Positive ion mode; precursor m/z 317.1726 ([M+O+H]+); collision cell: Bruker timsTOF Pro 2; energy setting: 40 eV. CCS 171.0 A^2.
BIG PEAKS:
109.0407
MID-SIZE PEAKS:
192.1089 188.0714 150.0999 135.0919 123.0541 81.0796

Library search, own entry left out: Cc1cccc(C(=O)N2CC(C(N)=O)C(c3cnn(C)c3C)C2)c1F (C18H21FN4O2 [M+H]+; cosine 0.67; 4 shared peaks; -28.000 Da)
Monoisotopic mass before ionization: 300.1699
Formula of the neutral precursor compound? C15H20N6O
SMILES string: Cc1ccc(N2CCCN(C(=O)c3cnn(C)c3)CC2)nn1
What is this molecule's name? 1-(1-methyl-1H-pyrazole-4-carbonyl)-4-(6-methylpyridazin-3-yl)-1,4-diazepane
